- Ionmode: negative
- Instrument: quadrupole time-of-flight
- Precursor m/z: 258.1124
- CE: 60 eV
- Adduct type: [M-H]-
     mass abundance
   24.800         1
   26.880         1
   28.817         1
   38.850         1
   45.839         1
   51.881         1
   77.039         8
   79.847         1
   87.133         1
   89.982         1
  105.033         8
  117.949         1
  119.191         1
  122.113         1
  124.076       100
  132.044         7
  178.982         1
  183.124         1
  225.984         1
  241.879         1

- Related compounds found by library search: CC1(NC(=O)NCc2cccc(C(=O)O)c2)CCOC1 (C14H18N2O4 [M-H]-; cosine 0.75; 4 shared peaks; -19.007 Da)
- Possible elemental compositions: C15H17NO3 (-4.5 ppm), C10H20F3NOS (-8.1 ppm), C12H18FNO4 (-8.9 ppm); 16 CHNOPSFCl formulas within 10 ppm
- Formula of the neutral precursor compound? C15H17NO3
- Identify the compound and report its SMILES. O=C(CC1C=CCC1)NCc1cccc(C(=O)O)c1
